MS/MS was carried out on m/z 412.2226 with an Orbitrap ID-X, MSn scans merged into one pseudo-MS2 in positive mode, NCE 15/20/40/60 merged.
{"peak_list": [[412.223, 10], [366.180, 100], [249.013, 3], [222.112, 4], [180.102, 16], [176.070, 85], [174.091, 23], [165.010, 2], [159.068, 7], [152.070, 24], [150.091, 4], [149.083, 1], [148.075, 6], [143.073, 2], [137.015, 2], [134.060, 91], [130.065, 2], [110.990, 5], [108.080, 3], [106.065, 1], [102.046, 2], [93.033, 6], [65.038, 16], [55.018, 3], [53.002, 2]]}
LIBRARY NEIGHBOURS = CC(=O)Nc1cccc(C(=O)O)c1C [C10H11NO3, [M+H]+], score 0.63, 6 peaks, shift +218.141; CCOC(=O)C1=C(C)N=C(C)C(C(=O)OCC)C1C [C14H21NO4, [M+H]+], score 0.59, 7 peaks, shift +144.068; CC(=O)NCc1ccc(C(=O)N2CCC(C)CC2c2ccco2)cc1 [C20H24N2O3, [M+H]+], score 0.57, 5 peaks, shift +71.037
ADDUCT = [M+H]+
FORMULA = C23H29N3O4
RDBE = 11
GROUPS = ester, amide, methoxy, benzene ring, indole
SMILES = O(C)c1ccc2[nH]cc(CCNC(=O)CCc3[nH]c(C)c(C(=O)OCC)c3C)c2c1
NAME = ETHYL 5-(2-{[2-(5-METHOXY-1H-INDOL-3-YL)ETHYL]CARBAMOYL}ETHYL)-2,4-DIMETHYL-1H-PYRROLE-3-CARBOXYLATE
